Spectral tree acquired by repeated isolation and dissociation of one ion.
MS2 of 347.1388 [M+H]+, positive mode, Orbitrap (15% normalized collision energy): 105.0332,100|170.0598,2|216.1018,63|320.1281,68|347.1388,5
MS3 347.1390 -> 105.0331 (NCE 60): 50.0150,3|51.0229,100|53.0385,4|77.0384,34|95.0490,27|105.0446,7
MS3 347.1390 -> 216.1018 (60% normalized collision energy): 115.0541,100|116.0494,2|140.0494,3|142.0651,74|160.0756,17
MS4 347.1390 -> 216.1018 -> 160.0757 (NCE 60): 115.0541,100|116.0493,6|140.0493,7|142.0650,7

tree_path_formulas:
C21H19N2O3+ -(C14H14N2O2)-> C7H5O+
C21H19N2O3+ -(C8H5NO)-> C13H14NO2+ -(C3H4O)-> C10H10NO+
Question: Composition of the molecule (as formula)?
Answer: C21H18N2O3
Question: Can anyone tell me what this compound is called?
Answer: ethyl(2-benzoyl-1-cyano-1,2-dihydro-1-isoquinolinyl)acetate
Question: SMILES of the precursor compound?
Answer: c1ccccc1C(=O)N1C=Cc2ccccc2C1(C#N)CC(=O)OCC
